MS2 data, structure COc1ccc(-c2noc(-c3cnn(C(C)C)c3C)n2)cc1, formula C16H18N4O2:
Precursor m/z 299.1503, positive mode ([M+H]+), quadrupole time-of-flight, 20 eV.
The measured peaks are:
257.104:100 151.087:59 299.151:44 109.040:39 175.051:13 149.071:2
Ion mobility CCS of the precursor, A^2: 179.3
